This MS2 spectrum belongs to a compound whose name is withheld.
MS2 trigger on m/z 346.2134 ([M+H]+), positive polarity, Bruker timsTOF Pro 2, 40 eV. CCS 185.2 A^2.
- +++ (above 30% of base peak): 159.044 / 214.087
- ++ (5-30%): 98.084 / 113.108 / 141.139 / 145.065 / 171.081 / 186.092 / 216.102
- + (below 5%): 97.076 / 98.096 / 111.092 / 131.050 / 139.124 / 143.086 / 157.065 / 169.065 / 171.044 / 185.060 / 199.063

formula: C19H27N3O3
name: 3-(methoxymethyl)-N-[1-(4-methylpiperazin-1-yl)propan-2-yl]-1-benzofuran-2-carboxamide
smiles: COCc1c(C(=O)NC(C)CN2CCN(C)CC2)oc2ccccc12
